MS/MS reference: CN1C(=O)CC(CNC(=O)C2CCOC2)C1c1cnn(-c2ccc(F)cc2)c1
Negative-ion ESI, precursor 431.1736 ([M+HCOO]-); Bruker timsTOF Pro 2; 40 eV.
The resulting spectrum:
90.035	7	C6H4N-
110.041	2
147.057	2	C8H7N2O-
161.052	10	C9H6FN2-
201.083	28	C12H10FN2-
213.083	5	C13H10FN2-
258.106	100	C14H13FN3O-
270.105	21	C15H13FN3O-
CCS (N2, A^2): 201.2
